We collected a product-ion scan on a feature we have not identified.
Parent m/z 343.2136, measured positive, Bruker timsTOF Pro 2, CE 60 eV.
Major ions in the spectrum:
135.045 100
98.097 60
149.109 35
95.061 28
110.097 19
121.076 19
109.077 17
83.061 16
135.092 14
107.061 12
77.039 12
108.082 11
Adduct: [M+H]+. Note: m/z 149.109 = C9H13N2+. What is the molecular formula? C19H26N4O2. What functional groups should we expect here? secondary amine, tertiary amine, benzene ring, piperidine, imidazole. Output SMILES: CN1CCCC(CNCc2cccc3c2OCO3)C1c1cncn1C. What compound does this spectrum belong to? [(1,3-dioxaindan-4-yl)methyl]({[(2R,3S)-1-methyl-2-(1-methyl-1H-imidazol-5-yl)piperidin-3-yl]methyl})amine.
